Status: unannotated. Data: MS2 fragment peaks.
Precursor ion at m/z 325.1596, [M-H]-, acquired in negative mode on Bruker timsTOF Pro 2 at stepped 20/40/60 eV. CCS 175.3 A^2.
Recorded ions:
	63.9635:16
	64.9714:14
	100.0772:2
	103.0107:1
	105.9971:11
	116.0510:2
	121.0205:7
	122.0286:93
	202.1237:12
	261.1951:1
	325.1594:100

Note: [M-H]- assumed; M = 325.1596 + 1.0073 = 326.1669 Da.
A 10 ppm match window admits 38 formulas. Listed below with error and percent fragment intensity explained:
C14H20F2N6O +0.6 ppm, 72%
C16H26N2O3S +1.4 ppm, 79%
C10H27N6O2PS +4.6 ppm, 78%
C9H23FN8O2S +6.1 ppm, 78%
The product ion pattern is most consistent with C16H26N2O3S (mass error +1.4 ppm, RDBE 5).
The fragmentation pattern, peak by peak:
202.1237 C13H16NO-, loss of C3H9NO2S
122.0286 C3H8NO2S-, loss of C13H17NO
105.9971 C2H4NO2S-, loss of C14H21NO
64.9714 HO2S-, loss of C16H24N2O
63.9635 O2S-, loss of C16H25N2O
Here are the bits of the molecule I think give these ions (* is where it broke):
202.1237 *Cc1ccccc1CNC(=O)C(C)(C)C
122.0286 *S(=O)(=O)NC(C)C
The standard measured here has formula C16H26N2O3S and structure CC(C)NS(=O)(=O)Cc1ccccc1CNC(=O)C(C)(C)C.
